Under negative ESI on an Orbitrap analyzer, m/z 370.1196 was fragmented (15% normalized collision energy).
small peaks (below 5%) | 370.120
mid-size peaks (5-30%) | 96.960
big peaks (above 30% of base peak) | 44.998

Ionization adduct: [M+Cl]-. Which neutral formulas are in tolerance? C13H22FN3O6 (+2.8 ppm), C16H22ClN5O (-3.3 ppm), C11H24F3N3O3S (+3.4 ppm); 22 CHNOPSFCl formulas within 5 ppm. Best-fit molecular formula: C16H22ClN5O. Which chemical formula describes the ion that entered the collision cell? C16H22Cl2N5O-.
